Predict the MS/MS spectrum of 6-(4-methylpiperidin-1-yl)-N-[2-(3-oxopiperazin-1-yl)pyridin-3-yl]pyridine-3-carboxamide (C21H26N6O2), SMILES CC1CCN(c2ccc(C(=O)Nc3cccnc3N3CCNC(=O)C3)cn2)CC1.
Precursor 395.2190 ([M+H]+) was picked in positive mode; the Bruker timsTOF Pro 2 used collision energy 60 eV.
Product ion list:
strong (>30%): 203.119 [C12H15N2O+]
medium (5-30%): 98.097 [C6H12N+]
weak (<5%): 78.035 [C5H4N+] 133.041 [C7H5N2O+] 148.113
